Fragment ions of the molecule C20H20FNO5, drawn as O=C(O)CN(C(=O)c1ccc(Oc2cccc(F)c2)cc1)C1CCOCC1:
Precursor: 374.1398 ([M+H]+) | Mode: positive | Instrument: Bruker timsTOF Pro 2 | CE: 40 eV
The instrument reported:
* 159.061 = 0.149 C11H8F+
* 187.056 = 0.032 C12H8FO+
* 215.051 = 1.000 C13H8FO2+
